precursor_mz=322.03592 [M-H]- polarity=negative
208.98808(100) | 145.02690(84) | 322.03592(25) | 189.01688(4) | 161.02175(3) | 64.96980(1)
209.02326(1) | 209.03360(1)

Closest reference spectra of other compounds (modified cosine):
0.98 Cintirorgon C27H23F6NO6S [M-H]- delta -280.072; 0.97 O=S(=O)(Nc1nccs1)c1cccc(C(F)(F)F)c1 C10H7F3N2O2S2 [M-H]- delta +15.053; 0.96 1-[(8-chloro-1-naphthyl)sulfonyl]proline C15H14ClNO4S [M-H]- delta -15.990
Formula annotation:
C12H12F3NO4S
What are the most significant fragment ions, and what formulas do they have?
145.02690 C7H4F3-
From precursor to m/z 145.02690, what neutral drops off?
C5H7NO4S
Which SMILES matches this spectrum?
O=C(O)C1CCCN1S(=O)(=O)c1cccc(C(F)(F)F)c1
So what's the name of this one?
1-[3-(trifluoromethyl)benzenesulfonyl]pyrrolidine-2-carboxylic acid
Which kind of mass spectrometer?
Orbitrap ID-X
Collision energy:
stepped or merged NCE 20/30/60
